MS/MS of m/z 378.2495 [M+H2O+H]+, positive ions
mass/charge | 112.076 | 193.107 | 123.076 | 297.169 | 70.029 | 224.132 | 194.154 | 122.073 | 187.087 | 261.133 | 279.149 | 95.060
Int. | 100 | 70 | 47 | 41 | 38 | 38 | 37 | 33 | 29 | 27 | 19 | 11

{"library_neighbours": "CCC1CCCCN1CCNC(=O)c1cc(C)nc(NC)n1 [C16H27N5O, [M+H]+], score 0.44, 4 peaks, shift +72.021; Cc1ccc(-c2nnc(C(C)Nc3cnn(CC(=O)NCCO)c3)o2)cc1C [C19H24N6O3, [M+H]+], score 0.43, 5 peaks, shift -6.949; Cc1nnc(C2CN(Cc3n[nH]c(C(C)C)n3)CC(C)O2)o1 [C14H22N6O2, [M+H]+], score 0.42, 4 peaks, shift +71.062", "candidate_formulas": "C19H37NOS2 (0.0 ppm), C19H29N5O2 (-1.3 ppm), C16H30FN5O3 (-4.5 ppm); 19 CHNOPSFCl formulas within 10 ppm", "formula": "C19H29N5O2", "precursor_ion": "C19H32N5O3+", "smiles": "CNc1nc(C)cc(C(=O)N2CCOC3(CN(CC4CCCC4)C3)C2)n1", "instrument": "Bruker timsTOF Pro 2", "collision_energy": "40 eV", "ccs": "196.0"}
